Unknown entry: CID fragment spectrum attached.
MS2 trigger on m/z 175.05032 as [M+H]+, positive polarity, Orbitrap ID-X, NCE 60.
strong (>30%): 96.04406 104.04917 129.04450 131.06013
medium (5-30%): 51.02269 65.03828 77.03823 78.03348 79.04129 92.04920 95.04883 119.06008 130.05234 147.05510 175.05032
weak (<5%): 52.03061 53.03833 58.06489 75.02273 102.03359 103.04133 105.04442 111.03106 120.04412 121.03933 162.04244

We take [M+H]+, so the intact neutral weighs 175.05032 - 1.0073 = 174.0430 Da.
Considering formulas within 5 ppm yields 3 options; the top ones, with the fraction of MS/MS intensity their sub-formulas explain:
C9H6N2O2 +0.7 ppm, 100%
C6H10ClF3 +4.2 ppm, 0%
C4H9F3N2S -4.7 ppm, 0%
With C9H6N2O2, the peak at m/z 131.06013 becomes C8H7N2+; with C6H10ClF3 it stays unassigned.
Scoring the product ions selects C9H6N2O2 (mass error +0.7 ppm, RDBE 8).
Reading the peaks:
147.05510 C8H7N2O+, loss of carbon monoxide (CO)
131.06013 C8H7N2+, loss of carbon dioxide (CO2)
130.05234 C8H6N2+, loss of CHO2
129.04450 C8H5N2+, loss of formic acid (or H2O + CO) (CH2O2)
Each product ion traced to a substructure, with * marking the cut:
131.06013 *c1cnc2cnccc2c1
130.05234 *c1cnc2cnccc2c1
129.04450 *c1cnc2cnccc2c1
The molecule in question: 1,7-NAPHTHYRIDINE-3-CARBOXYLIC ACID (C9H6N2O2), SMILES O=C(O)c1cnc2cnccc2c1.
